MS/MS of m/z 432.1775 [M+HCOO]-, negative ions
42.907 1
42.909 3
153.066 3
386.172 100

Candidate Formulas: C20H25N3O5 (-0.3 ppm), C13H25N9O3S (-2.1 ppm), C13H22F5N7O (-3.4 ppm), C17H32ClF2NO2S (-4.5 ppm); 38 CHNOPSFCl formulas within 5 ppm
Formula: C20H25N3O5
Fragments: 386.172 C20H24N3O5-
Rdbe: 10
Smiles: O=C(CCN1C(=O)NC2(CCCC2)C1=O)NCCc1ccc2c(c1)OCCO2
Instrument: Orbitrap ID-X
Collision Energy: 20% (normalized)
